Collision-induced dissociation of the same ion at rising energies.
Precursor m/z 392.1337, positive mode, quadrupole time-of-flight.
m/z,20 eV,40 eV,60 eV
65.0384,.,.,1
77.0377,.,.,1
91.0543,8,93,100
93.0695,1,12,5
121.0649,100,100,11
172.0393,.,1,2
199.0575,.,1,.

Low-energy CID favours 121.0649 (C8H9O+), whereas high-energy CID favours 91.0543 (C7H7+).
Q: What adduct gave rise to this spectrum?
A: [M+H]+
Q: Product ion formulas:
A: 121.0649 C8H9O+, 93.0695 C7H9+, 91.0543 C7H7+
Q: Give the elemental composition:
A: C18H16F3N5O2
Q: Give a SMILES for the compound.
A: COc1ccccc1CNC(=O)Cn1nnc(-c2cccc(C(F)(F)F)c2)n1
